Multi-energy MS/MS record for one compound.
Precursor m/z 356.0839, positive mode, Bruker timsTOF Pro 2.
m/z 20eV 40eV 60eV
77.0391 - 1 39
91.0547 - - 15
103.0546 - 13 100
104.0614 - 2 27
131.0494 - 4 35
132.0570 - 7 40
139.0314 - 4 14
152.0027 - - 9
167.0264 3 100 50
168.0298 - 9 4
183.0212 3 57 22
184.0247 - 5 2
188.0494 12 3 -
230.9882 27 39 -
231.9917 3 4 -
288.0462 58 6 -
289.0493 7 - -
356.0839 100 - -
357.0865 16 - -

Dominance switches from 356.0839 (C15H19ClN3O3S+) to 103.0546 (C8H7+) across the collision energy range.
1. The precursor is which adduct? [M+H]+
2. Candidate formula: C15H18ClN3O3S
3. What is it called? 7-chloro-N,2-dimethyl-N-[2-(1H-pyrazol-1-yl)ethyl]-2,3-dihydro-1-benzofuran-5-sulfonamide
4. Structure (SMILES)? CC1Cc2cc(S(=O)(=O)N(C)CCn3cccn3)cc(Cl)c2O1
